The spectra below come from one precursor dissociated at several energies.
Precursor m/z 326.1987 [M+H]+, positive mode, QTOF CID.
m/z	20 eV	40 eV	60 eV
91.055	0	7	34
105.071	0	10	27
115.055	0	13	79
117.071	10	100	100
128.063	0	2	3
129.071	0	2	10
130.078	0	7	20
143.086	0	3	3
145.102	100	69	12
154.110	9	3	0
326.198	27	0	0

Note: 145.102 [C11H13+] is the top peak at low CE, replaced by 117.071 [C9H9+] once the energy is high.
Formula: C18H23N5O
Inferred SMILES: Cc1ccccc1C1(C(=O)N2CCCC(c3nnn[nH]3)C2)CCC1
